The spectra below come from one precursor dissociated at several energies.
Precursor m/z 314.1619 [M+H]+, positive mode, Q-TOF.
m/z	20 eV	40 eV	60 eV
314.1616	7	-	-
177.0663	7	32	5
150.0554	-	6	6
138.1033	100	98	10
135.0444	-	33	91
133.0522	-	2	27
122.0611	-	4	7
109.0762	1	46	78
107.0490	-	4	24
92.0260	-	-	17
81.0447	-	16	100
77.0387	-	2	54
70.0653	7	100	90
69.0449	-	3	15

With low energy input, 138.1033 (C7H12N3+) is the prominent product ion; with high energy input, 81.0447 (C4H5N2+) is.
Fragments: 177.0663 C9H9N2O2+; 138.1033 C7H12N3+; 109.0762 C6H9N2+; 107.0490 C7H7O+; 81.0447 C4H5N2+; 77.0387 C6H5+; 70.0653 C4H8N+; 69.0449 C3H5N2+
Formula: C16H19N5O2
Smiles: C(NC(C)Cn1cccn1)c1nnc(-c2ccc(OC)cc2)o1
